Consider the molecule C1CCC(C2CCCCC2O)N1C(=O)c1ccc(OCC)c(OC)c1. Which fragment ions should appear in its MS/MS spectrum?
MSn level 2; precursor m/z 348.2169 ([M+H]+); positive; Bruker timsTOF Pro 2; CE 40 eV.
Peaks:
**> 30 %** 151.040 [C8H7O3+]; 179.071 [C10H11O3+]
**5–30 %** 123.044 [C7H7O2+]; 152.144 [C10H18N+]
**≤ 5 %** 70.065 [C4H8N+]
CCS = 190.0
